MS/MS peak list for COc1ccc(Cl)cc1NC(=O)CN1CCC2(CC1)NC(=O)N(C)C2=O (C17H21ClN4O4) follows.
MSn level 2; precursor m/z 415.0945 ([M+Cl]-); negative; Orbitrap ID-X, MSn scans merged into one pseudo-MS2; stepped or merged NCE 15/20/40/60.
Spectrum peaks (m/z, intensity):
379.117/100 [C17H20ClN4O4-]
140.998/98
142.006/98 [C6H5ClNO-]
194.093/62 [C9H12N3O2-]
167.986/49 [C7H3ClNO2-]
156.022/38 [C7H7ClNO-]
